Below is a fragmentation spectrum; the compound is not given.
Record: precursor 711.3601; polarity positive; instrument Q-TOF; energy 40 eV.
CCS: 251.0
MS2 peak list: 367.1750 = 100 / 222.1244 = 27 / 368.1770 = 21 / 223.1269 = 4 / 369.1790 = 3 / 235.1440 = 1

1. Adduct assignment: [2M+Na]+
2. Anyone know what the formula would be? C18H24N4O3
3. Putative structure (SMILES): c12c(CN3CCOC(C)C3c3nc(C4CC4)no3)noc1CCCC2
